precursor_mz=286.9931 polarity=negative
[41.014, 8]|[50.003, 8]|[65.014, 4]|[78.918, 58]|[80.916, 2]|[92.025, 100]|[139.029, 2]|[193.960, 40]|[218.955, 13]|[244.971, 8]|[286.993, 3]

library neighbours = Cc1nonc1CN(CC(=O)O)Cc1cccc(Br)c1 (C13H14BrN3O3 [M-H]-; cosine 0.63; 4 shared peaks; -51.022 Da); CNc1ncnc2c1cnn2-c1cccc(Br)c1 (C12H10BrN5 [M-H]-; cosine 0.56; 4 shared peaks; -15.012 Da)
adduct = [M-H]-
neutral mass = 288.0011
formula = C12H9BrN4
fragments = 193.960 C8H5BrN-, 92.025 C4H2N3-, 78.918 Br-
np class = Alkaloids > Histidine alkaloids
smiles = Nc1nccc(-c2c[nH]c3ccc(Br)cc23)n1
name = 4-(5-bromo-1H-indol-3-yl)pyrimidin-2-amine
reported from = Aplidium meridianum
instrument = Orbitrap ID-X
collision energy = NCE 60%
